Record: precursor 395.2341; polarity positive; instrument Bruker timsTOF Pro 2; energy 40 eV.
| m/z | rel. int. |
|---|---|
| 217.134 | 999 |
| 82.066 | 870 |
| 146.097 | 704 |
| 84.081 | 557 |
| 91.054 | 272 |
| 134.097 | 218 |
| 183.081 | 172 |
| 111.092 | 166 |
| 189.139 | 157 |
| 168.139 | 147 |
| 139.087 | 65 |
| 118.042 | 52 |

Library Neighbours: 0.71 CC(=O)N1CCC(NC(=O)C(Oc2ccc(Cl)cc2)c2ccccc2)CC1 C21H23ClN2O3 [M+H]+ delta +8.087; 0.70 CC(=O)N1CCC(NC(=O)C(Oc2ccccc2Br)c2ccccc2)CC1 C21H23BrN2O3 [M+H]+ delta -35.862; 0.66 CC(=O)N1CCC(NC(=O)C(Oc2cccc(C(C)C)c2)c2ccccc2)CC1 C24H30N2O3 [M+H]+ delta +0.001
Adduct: [M+H]+
Formula: C24H30N2O3
Smiles: CC(C)CC(=O)N1CCC(NC(=O)C(Oc2ccccc2)c2ccccc2)CC1
Name: N-[1-(3-methylbutanoyl)piperidin-4-yl]-2-phenoxy-2-phenylacetamide
